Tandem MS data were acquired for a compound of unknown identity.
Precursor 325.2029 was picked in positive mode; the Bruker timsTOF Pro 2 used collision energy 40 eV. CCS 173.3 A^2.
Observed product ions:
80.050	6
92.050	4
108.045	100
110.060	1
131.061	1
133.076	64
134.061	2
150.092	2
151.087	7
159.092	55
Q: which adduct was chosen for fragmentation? [M+H]+
Molecular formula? C19H24N4O
Molecular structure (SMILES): CC(C)Oc1ccc(CNC(C)c2nc3ccccc3n2C)cn1
What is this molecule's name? [1-(1-methyl-1H-1,3-benzodiazol-2-yl)ethyl]({[6-(propan-2-yloxy)pyridin-3-yl]methyl})amine
